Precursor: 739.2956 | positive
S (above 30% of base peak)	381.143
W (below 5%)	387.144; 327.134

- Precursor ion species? [2M+Na]+
- what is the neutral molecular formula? C19H22N2O5
- Precursor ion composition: C38H44N4NaO10+
- Present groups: amide; methoxy; benzene ring; pyrrolidine; furan
- What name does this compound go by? 5-(methoxymethyl)-N-{3-[2-oxo-2-(pyrrolidin-1-yl)ethoxy]phenyl}furan-2-carboxamide
- Structure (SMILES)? COCc1ccc(C(=O)Nc2cccc(OCC(=O)N3CCCC3)c2)o1
- MS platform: Bruker timsTOF Pro 2
- Collision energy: 40 eV
- Collision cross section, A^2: 264.6
